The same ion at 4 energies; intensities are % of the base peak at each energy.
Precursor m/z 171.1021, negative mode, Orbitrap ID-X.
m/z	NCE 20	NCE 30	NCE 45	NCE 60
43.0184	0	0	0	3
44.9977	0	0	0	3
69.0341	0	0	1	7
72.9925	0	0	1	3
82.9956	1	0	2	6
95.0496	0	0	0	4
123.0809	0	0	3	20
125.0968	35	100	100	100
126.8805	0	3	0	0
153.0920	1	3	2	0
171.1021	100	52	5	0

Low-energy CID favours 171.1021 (C9H15O3-), whereas high-energy CID favours 125.0968 (C8H13O-).
Question: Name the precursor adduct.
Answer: [M-H]-
Question: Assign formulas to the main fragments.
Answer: 125.0968 C8H13O-; 123.0809 C8H11O-
Question: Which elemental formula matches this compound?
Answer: C9H16O3
Question: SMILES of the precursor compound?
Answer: O=C(O)C(O)CC1CCCCC1
